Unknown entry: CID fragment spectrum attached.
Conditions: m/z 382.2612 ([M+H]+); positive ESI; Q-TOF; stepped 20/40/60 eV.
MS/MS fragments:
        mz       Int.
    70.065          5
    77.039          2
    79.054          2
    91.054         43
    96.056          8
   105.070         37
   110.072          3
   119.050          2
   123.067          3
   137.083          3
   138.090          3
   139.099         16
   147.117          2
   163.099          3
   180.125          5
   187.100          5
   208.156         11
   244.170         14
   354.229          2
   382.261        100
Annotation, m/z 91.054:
C7H7+
Anyone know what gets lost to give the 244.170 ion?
C6H10N4
Best-fit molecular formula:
C22H31N5O
What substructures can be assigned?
amide, tertiary amine, aniline nitrogen, benzene ring, pyrrolidine, pyrimidine
Predicted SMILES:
CCC(C)C(C(=O)N1CCC(N(C)Cc2nccc(N)n2)C1)c1ccccc1
